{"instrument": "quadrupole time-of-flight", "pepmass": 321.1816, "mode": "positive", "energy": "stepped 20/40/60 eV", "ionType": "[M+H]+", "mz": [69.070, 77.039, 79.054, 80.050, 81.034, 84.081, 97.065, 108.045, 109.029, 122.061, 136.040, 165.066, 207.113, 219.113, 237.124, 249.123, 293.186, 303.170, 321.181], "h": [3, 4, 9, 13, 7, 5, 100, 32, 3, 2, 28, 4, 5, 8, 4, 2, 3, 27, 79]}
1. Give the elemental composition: C17H24N2O4
2. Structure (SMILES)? CC1(C)CN(C(=O)c2ocnc2C2CC2)CC2(CCCOC2)O1
